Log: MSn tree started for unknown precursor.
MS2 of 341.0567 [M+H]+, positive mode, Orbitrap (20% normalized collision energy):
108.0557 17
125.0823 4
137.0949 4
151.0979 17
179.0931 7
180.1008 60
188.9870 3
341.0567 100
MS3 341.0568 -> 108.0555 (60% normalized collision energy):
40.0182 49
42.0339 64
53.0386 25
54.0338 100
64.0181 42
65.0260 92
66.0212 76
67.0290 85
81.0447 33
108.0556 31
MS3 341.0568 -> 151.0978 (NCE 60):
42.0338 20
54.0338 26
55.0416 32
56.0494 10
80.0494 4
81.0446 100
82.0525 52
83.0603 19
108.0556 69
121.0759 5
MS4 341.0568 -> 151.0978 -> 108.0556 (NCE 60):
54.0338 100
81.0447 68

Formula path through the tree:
C14H15Cl2N4O2+ -(C9H9Cl2NO2)-> C5H6N3+
C14H15Cl2N4O2+ -(C7H4Cl2O2)-> C7H11N4+ -(C2H5N)-> C5H6N3+
{"formula": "C14H14Cl2N4O2", "smiles": "CC(Oc1cc(Cl)ccc1Cl)C(=O)NN=Cc1ccnn1C"}
